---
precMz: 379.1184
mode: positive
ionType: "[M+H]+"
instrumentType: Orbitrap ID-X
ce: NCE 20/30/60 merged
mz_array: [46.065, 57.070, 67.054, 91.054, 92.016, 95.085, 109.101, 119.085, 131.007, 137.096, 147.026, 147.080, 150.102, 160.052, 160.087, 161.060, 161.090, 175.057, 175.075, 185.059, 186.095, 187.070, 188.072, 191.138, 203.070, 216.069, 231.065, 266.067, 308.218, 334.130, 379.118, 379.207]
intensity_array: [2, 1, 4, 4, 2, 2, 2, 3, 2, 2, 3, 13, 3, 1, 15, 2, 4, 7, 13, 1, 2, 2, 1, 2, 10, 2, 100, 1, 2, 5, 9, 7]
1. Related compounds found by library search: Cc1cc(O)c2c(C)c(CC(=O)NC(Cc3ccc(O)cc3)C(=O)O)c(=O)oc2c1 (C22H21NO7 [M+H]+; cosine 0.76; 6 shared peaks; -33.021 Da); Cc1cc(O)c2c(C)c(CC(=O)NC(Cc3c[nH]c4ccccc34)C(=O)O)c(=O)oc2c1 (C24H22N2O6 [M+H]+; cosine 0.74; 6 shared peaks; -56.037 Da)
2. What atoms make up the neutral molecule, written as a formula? C22H18O6
3. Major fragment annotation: 231.065 C13H11O4+, 203.070 C12H11O3+, 175.075 C11H11O2+, 119.085 C9H11+, 91.054 C7H7+
4. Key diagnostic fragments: 91.054 = benzyl/tropylium
5. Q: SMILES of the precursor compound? O=c1oc2cc(C)c3c(c2c(C)c1C)OC(c1ccc2c(c1)OCO2)CC3=O
6. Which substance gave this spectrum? 2-(1,3-benzodioxol-5-yl)-5,9,10-trimethyl-2,3-dihydro-4H,8H-pyrano[2,3-f]chromene-4,8-dione
